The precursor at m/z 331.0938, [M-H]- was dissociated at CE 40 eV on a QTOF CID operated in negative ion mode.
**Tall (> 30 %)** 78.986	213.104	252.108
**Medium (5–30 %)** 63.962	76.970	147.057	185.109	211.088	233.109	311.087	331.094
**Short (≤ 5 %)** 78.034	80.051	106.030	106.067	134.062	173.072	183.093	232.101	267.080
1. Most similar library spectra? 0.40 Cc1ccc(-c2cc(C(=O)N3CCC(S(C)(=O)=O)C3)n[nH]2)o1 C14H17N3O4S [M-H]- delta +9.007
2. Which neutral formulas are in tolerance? C16H22ClFO2S (-0.7 ppm), C14H18F2N2O3S (+1.4 ppm), C13H20ClF3O4 (+2.6 ppm), C12H20F3O5P (+3.1 ppm), C10H25N2O4PS2 (+5.2 ppm); 81 CHNOPSFCl formulas within 10 ppm
3. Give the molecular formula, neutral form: C14H18F2N2O3S
4. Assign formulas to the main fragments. 252.108 C13H14F2N2O-; 213.104 C13H13N2O-; 211.088 C13H11N2O-; 185.109 C12H13N2-; 78.986 CH3O2S-
5. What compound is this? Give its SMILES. Cc1ccc(C(=O)NCC2CC(F)(F)C2)cc1NS(C)(=O)=O
